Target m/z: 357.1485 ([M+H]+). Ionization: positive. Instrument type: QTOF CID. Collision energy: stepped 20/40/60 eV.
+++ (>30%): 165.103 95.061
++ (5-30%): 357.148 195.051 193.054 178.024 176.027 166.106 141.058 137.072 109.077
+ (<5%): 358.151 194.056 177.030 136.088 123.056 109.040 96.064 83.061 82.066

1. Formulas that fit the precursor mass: C22H22F2S (+0.5 ppm), C19H21ClN4O (+2.3 ppm), C16H21FN2O6 (+8.0 ppm), C9H16F4N10O (-9.1 ppm), C10H22F2N8S2 (+9.9 ppm); 79 CHNOPSFCl formulas within 10 ppm
2. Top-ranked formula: C19H21ClN4O
3. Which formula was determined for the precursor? C19H22ClN4O+
4. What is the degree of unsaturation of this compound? 11
5. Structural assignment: Cn1cc(C2OCCCC2NCc2cc(Cl)cc3cccnc23)cn1
